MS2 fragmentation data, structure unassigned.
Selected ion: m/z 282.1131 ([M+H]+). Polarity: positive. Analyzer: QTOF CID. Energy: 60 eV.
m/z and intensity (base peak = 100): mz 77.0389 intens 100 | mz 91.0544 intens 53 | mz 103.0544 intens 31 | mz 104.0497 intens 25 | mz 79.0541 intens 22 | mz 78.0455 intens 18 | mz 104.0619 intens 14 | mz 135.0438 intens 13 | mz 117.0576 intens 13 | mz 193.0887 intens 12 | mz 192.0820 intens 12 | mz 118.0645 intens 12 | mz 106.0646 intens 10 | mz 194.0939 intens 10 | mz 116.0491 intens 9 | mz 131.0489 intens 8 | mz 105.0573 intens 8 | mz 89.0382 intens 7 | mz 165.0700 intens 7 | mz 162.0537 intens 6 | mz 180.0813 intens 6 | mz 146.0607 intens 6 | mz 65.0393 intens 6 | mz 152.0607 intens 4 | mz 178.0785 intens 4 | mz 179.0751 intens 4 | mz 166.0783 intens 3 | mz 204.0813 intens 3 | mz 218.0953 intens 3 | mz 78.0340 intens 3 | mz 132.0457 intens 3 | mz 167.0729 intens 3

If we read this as [M+H]+, the neutral should be 282.1131 - 1.0073 = 281.1058 Da.
27 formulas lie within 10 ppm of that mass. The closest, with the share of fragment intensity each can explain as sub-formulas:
C10H15N7OS -0.2 ppm, 94%
C14H16FNO4 -1.8 ppm, 94%
C17H15NO3 +2.2 ppm, 100%
C11H16N5O2P +5.9 ppm, 99%
C10H12FN7O2 +7.7 ppm, 99%
Parsimony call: C17H15NO3 (+2.2 ppm, RDBE 11) beats C11H16N5O2P, which covers the fragments equally but needs more heteroatom kinds.
What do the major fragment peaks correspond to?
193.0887 C14H11N+, loss of C3H5O3
135.0438 C8H7O2+, loss of C9H9NO
117.0576 C8H7N+, loss of C9H9O3
104.0619 C8H8+, loss of C9H8NO3
104.0497 C7H6N+, loss of C10H10O3
103.0544 C8H7+, loss of C9H9NO3
91.0544 C7H7+, loss of C10H9NO3; benzyl/tropylium
79.0541 C6H7+, loss of C11H9NO3
77.0389 C6H5+, loss of C11H11NO3; phenyl
Structure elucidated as Cc1ccc(NC(=O)C2Cc3ccccc32)cc1C(=O)O; its formula is C17H15NO3.
